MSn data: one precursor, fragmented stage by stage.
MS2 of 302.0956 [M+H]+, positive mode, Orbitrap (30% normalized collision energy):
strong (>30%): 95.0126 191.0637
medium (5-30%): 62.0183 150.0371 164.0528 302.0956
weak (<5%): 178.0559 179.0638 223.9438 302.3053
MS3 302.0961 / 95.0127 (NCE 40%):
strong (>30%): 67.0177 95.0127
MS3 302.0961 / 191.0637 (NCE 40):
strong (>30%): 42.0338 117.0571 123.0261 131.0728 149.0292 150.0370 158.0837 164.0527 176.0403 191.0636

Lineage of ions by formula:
C15H16N3O2S+, minus C10H13N3S gives C5H3O2+
C15H16N3O2S+, minus C5H5NO2 gives C10H11N2S+
What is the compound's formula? C15H15N3O2S. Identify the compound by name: N-{2-[5-(1-methyl-1H-pyrazol-4-yl)thiophen-2-yl]ethyl}furan-3-carboxamide. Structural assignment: Cn1cc(-c2ccc(CCNC(=O)c3ccoc3)s2)cn1.
